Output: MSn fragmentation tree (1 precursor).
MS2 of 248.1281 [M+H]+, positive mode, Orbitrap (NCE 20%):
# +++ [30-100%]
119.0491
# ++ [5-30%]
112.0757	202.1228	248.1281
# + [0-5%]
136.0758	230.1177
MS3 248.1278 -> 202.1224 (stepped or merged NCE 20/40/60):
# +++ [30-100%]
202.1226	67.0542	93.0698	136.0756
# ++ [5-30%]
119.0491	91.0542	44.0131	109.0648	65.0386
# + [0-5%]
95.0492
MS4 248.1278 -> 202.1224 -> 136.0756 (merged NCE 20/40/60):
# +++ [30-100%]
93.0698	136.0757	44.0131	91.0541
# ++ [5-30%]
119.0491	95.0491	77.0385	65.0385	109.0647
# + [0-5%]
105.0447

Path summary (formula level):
C14H18NO3+ -(CH2O2)-> C13H16NO+ -(C5H6)-> C8H10NO+
Formula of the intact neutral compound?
C14H17NO3
Please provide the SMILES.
Cc1cccc(C(=O)NC2CCC(C(=O)O)C2)c1
